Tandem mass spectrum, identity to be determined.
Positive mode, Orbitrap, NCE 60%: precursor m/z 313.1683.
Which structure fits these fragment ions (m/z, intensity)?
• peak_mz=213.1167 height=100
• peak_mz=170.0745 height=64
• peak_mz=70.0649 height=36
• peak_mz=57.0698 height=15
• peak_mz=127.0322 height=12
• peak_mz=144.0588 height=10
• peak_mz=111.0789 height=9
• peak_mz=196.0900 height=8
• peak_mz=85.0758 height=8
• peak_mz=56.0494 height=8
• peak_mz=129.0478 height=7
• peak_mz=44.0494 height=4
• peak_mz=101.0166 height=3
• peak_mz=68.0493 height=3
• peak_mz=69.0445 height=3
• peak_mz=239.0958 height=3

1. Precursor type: [M+H]+
2. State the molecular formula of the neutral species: C14H24N4O2S
3. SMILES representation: CC(C)c1nnc(N2CCN(C(=O)OC(C)(C)C)CC2)s1
